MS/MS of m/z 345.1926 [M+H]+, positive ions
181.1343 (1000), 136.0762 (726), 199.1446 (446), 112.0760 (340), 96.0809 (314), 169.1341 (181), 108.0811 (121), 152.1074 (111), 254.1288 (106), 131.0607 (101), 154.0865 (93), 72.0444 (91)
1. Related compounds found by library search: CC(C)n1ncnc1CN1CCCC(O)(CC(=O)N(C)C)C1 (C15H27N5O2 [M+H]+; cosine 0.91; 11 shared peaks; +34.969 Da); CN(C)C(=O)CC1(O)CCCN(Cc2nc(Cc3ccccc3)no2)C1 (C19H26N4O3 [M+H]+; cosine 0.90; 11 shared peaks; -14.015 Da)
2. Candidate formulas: C18H24N4O3 (+1.4 ppm), C16H29N2O4P (-3.4 ppm), C17H29ClN2O3 (-3.9 ppm), C16H31F3S2 (+9.9 ppm); 44 CHNOPSFCl formulas within 10 ppm
3. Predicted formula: C18H24N4O3
4. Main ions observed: 199.1446 C10H19N2O2+, 181.1343 C10H17N2O+, 169.1341 C9H17N2O+, 152.1074 C9H14NO+, 136.0762 C8H10NO+, 112.0760 C6H10NO+, 108.0811 C7H10N+, 96.0809 C6H10N+
5. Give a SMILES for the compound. CN(C)C(=O)CC1(O)CCCN(Cc2nc(-c3ccccc3)no2)C1
6. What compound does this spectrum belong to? 2-{3-hydroxy-1-[(3-phenyl-1,2,4-oxadiazol-5-yl)methyl]piperidin-3-yl}-N,N-dimethylacetamide
7. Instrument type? Bruker timsTOF Pro 2
8. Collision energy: 40 eV
9. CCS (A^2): 185.2
